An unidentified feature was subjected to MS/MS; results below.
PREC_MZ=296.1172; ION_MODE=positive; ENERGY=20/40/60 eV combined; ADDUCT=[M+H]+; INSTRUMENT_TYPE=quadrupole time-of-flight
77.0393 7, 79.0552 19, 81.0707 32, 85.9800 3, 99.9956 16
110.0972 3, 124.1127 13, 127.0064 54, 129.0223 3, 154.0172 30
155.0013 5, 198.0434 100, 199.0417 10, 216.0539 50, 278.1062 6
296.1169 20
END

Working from [M+H]+: M = 296.1172 - 1.0073 = 295.1099 Da.
Tolerance 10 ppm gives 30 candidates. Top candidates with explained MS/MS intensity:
C11H21NO6S +3.3 ppm, 90%
C14H18ClN3O2 +4.0 ppm, 100%
C13H18N3O3P +4.6 ppm, 97%
C12H14FN5O3 +6.3 ppm, 96%
C7H15ClFN9O +9.2 ppm, 84%
C14H18ClN3O2 and C13H18N3O3P tie on the fragments. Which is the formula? C14H18ClN3O2 (+4.0 ppm, RDBE 7).
Interpretation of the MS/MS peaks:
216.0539 C8H11ClN3O2+, loss of C6H8
198.0434 C8H9ClN3O+, loss of C6H10O
154.0172 C6H5ClN3+, loss of C8H14O2
127.0064 C5H4ClN2+, loss of C9H15NO2
81.0707 C6H9+, loss of C8H10ClN3O2
Pieces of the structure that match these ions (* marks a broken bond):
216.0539 *OCCN(*)C(=O)c1nc(C)ncc1Cl
127.0064 *c1nc(C)ncc1Cl
81.0707 *CC1(*)CCCC1
Formula C14H18ClN3O2 - structure Cc1ncc(Cl)c(C(=O)N2CCOC3(CCCC3)C2)n1.
